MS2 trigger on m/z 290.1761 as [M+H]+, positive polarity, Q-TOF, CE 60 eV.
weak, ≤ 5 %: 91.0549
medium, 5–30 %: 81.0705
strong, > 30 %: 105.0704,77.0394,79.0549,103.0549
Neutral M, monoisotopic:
289.1678
Formula, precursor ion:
C17H24NO3+
What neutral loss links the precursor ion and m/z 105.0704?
C9H15NO3
Which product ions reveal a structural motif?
91.0549 = benzyl/tropylium, 77.0394 = phenyl
Neutral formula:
C17H23NO3
Candidate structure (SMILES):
CC(c1ccccc1)N(C)C(=O)C1CCC(C(=O)O)CC1
Can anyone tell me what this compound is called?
(1r,4r)-4-[methyl(1-phenylethyl)carbamoyl]cyclohexane-1-carboxylic acid
